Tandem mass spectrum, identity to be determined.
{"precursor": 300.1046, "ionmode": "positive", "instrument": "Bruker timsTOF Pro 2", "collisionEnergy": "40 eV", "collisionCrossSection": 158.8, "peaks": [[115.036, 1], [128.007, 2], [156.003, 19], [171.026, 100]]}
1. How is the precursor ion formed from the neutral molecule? [M+H]+
2. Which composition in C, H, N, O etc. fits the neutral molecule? C14H15F2NO4
3. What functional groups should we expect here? carboxylic acid, amide, methoxy, benzene ring, pyrrolidine, aryl fluoride
4. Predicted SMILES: C1CCN(C(=O)c2c(F)ccc(F)c2OC)C1CC(=O)O
